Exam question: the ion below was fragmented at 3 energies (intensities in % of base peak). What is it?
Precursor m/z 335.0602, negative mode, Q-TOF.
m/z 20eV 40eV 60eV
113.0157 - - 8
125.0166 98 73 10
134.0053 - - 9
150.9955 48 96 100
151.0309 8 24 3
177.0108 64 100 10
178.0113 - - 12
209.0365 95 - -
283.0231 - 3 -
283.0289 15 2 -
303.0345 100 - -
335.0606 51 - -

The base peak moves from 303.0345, C15H9ClFN2O2-, at the lowest energy to 150.9955, C8H4ClO-, at the highest.
Ionized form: [M-H]-
What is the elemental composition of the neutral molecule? C16H14ClFN2O3
Canonical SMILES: COC(=O)Nc1cc(NC(=O)Cc2ccc(Cl)cc2)ccc1F
So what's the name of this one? methyl N-{5-[2-(4-chlorophenyl)acetamido]-2-fluorophenyl}carbamate
